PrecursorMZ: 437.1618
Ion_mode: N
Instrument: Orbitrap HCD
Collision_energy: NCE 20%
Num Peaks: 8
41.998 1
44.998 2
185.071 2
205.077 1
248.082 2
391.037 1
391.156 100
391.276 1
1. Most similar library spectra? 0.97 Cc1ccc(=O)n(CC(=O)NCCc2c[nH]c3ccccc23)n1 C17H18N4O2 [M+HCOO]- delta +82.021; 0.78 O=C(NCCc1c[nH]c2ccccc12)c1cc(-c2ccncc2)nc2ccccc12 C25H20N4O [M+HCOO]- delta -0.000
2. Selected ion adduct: [M+HCOO]-
3. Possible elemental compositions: C25H20N4O (-0.3 ppm), C14H25FN6O4S (-1.5 ppm), C12H19F3N10O2 (-2.2 ppm), C12H25ClN10OS (+3.6 ppm); 60 CHNOPSFCl formulas within 5 ppm
4. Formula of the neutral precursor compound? C25H20N4O
5. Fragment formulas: 391.156 C25H19N4O-
6. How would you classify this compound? Quinoline carboxamides
7. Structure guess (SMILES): O=C(NCCc1c[nH]c2ccccc12)c1cc(-c2cccnc2)nc2ccccc12
